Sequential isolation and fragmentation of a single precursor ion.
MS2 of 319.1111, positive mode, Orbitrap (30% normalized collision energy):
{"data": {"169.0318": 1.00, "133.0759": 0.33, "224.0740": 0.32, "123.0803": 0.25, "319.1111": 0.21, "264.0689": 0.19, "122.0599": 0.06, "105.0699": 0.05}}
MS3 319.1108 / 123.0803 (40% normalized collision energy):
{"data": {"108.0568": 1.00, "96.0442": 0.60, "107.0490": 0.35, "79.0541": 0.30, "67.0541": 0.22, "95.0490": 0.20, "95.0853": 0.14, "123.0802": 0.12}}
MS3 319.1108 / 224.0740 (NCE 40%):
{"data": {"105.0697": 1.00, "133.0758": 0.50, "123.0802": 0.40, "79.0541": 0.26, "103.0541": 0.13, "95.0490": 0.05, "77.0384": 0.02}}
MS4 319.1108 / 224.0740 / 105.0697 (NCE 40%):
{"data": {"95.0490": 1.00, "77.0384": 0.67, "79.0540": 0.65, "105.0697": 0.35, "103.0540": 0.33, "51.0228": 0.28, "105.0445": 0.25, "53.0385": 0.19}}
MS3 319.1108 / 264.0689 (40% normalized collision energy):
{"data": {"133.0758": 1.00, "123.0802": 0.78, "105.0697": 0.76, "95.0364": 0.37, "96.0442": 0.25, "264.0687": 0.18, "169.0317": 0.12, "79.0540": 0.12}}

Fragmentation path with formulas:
C16H19N2O3S+, minus C5H5NO gives C11H14NO2S+, minus C3H5NO2S gives C8H9+
C16H19N2O3S+, minus C3H5N gives C13H14NO3S+
Precursor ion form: [M+H]+. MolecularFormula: C16H18N2O3S. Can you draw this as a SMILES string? Cc1ccc(S(=O)(=O)N2CC(Oc3cccnc3)C2)cc1C.
